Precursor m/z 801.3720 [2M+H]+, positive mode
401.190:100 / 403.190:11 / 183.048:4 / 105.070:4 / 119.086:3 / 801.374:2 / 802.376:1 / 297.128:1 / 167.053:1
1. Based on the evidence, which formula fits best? C22H28N2O3S
2. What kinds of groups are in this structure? lactam; sulfonamide; benzene ring
3. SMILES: CC(C)c1ccc(S(=O)(=O)NCC2CC(=O)N(CCc3ccccc3)C2)cc1
4. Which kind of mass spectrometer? Bruker timsTOF Pro 2
5. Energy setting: stepped 20/40/60 eV
6. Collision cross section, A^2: 289.3
